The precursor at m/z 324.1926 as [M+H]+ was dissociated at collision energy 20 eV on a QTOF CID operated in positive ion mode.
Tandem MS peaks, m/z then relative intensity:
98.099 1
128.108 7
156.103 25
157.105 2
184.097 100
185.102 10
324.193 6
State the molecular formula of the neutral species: C16H25N3O4
Structure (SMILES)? COC1CCCCN(CC(=O)NCCc2c(C)noc2C)C1=O
